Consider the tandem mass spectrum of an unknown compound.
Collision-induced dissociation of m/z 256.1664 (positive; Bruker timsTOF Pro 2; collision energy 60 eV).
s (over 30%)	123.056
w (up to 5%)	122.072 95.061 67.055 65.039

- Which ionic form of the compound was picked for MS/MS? [M+H]+
- MolecularFormula: C12H21N3O3
- Best-matching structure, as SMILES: c1(C(=O)NC(C)(CCO)COC)n[nH]c(C)c1C
